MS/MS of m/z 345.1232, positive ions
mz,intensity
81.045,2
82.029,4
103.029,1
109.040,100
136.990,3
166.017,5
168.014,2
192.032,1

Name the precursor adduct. [M+H]+. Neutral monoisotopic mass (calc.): 344.1152. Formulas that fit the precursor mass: C16H17ClN6O (+2.0 ppm), C12H25ClN2O5S (-3.9 ppm), C9H13F5N8O (+7.8 ppm), C14H24F3O2PS (-8.0 ppm); 82 CHNOPSFCl formulas within 10 ppm. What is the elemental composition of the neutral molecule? C16H17ClN6O. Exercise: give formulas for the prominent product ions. 166.017 C7H5ClN3+; 109.040 C5H5N2O+; 82.029 C4H4NO+. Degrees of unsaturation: 11. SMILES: Cn1cc(C(=O)NC2CCN(c3ncc(C#N)cc3Cl)CC2)cn1. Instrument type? Bruker timsTOF Pro 2. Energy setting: 60 eV. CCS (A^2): 182.4.
